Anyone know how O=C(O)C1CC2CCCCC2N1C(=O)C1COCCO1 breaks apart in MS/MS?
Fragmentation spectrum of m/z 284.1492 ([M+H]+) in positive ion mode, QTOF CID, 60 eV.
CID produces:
124.1129:999 107.0868:191 91.0546:288 87.0445:878 81.0702:992 79.0549:999 77.0388:231 74.0237:185
